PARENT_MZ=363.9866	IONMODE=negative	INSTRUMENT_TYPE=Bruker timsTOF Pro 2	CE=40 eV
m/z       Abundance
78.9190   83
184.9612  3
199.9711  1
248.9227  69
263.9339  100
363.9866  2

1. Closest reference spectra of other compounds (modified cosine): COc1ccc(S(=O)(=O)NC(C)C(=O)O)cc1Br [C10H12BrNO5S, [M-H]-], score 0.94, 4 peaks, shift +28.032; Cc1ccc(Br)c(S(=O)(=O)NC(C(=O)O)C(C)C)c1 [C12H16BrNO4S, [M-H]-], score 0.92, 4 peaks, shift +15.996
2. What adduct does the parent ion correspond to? [M-H]-
3. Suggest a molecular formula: C12H16BrNO5S
4. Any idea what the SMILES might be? COc1cc(Br)cc(S(=O)(=O)NC(C(=O)O)C(C)C)c1
5. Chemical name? (2S)-2-(3-bromo-5-methoxybenzenesulfonamido)-3-methylbutanoic acid
